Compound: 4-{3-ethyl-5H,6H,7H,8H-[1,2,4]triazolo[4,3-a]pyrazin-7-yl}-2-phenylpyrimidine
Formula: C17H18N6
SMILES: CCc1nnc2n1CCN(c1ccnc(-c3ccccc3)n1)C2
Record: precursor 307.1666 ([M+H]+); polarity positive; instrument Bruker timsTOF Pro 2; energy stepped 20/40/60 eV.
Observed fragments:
69.0451:2 70.0656:2 95.0605:5[C5H7N2+] 104.0498:8 110.0718:9[C5H8N3+] 128.0498:3 155.0608:13[C10H7N2+] 157.0758:2[C10H9N2+] 170.0838:2 171.0913:5 172.0896:2 184.0885:3[C11H10N3+] 196.0872:5[C12H10N3+] 198.1030:41[C12H12N3+] 210.1031:7[C13H12N3+] 307.1670:100[C17H19N6+]
Ion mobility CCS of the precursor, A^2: 181.1
